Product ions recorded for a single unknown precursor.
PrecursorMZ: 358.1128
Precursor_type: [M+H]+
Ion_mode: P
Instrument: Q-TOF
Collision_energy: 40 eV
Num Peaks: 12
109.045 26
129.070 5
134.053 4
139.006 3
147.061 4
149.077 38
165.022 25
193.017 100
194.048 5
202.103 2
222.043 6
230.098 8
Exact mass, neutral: 357.1044
Formula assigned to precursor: C19H18ClFN3O+
Interpret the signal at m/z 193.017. C9H6ClN2O+
Which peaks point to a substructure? 109.045 = fluorobenzyl
Write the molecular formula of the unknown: C19H17ClFN3O
Anyone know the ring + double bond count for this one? 12
What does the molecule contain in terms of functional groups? tertiary amine; benzene ring; pyridine; pyrrolidine; pyrimidine; aryl fluoride; aryl chloride
Propose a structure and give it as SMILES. O=c1cc(CN2CCCC2c2ccc(F)cc2)nc2ccc(Cl)cn12
